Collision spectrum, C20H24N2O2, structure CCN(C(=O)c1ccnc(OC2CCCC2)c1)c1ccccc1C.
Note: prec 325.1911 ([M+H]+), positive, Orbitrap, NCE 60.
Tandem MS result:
[134.0963  100; 257.1284  79; 122.0235  75; 96.0443  66; 121.0395  59; 95.0365  36; 134.0600  35; 229.0972  33; 211.0866  31; 162.0913  27; 94.0286  24; 201.1022  22]
